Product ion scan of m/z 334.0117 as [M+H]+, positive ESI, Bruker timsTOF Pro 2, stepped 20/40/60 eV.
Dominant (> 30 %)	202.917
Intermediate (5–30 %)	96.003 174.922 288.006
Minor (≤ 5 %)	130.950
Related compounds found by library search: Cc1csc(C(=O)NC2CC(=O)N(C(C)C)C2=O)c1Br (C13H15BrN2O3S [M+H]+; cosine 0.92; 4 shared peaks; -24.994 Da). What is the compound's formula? C12H16BrNO3S. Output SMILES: C(C)(CC)C(NC(=O)c1cc(C)sc1Br)C(=O)O. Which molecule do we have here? (2S,3S)-2-[(2-bromo-5-methylthiophen-3-yl)formamido]-3-methylpentanoic acid.
